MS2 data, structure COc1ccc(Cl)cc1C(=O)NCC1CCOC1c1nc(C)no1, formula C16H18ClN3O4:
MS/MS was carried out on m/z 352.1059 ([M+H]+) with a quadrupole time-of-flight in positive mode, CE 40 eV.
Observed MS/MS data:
strong (>30%): 169.0057
medium (5-30%): 111.0004 125.9876
weak (<5%): 153.9822
